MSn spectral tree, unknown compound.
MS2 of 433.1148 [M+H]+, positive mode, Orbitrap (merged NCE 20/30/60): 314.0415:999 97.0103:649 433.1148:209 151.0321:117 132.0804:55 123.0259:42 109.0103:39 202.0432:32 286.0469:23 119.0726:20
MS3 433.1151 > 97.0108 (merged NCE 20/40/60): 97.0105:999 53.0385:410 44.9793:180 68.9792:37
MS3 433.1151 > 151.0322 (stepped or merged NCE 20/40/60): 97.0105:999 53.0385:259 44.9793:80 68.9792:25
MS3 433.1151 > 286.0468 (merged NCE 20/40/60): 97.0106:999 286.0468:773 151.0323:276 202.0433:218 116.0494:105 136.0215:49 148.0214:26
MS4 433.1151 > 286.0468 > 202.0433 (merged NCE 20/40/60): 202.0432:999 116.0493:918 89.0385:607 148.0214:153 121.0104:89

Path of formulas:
C23H21N4OS2+ -(C18H16N4OS)-> C5H5S+
C23H21N4OS2+ -(C9H9NO)-> C14H12N3S2+ -(C4H4S)-> C10H8N3S+
1. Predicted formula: C23H20N4OS2
2. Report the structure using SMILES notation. O=C(CSc1nnc(Cc2cccs2)n1-c1ccccc1)N1CCc2ccccc21
